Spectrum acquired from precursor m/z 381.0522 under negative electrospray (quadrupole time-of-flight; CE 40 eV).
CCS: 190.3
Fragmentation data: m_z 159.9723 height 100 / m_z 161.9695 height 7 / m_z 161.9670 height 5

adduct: [M-H]-
neutral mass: 382.0599
formula: C16H16Cl2N4O3
smiles: Cc1noc(C2CCCN(C(=O)C(=O)Nc3cccc(Cl)c3Cl)C2)n1
